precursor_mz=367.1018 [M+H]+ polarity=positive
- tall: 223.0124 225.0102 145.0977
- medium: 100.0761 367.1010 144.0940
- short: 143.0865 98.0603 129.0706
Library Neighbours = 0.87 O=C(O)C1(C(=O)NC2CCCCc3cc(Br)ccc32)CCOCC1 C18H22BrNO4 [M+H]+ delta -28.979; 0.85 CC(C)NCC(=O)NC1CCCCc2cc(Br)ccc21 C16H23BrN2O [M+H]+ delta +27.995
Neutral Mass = 366.0943
Formula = C17H23BrN2O2
Precursor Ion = C17H24BrN2O2+
Fragments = 223.0124 C11H12Br+, 145.0977 C6H13N2O2+, 144.0940 C11H12+, 100.0761 C5H10NO+
Smiles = NC1(C(=O)NC2CCCCc3cc(Br)ccc32)CCOCC1
Instrument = Bruker timsTOF Pro 2
Collision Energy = 20 eV
Ccs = 181.7
